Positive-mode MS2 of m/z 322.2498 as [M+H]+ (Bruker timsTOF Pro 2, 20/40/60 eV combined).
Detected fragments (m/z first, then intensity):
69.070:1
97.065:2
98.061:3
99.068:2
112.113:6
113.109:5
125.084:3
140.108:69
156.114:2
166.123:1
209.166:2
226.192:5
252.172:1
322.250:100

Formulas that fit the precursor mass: C18H31N3O2 (+2.8 ppm), C11H28FN9O (+7.6 ppm), C13H29F2N7 (-8.5 ppm); 10 CHNOPSFCl formulas within 10 ppm
From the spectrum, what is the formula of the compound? C18H31N3O2
What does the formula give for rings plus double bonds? 5
Give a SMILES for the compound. CC(C(=O)NCCN1CCN(C(=O)C(C)C2CC2)CC1)C1CC1
